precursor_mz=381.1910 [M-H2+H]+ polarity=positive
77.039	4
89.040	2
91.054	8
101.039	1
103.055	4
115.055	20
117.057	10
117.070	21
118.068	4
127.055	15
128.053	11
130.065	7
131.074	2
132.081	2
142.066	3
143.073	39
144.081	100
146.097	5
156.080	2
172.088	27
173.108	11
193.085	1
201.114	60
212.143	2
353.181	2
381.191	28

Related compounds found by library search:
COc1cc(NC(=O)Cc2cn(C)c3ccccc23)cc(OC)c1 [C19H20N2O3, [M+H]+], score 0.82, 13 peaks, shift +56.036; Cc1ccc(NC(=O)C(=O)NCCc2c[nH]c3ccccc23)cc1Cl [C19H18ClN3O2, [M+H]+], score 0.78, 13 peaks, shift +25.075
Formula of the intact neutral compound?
C19H25F3N4O
Which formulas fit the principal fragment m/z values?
201.114 C11H13N4+, 144.081 C10H10N+, 127.055 C10H7+, 117.070 C9H9+, 115.055 C9H7+
Can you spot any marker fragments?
91.054 = benzyl/tropylium
What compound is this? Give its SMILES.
CC(NCC1CCCCC1OCC(F)(F)F)c1ccccc1-n1ccnn1
MS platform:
Bruker timsTOF Pro 2
Which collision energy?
20/40/60 eV combined
CCS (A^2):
183.6
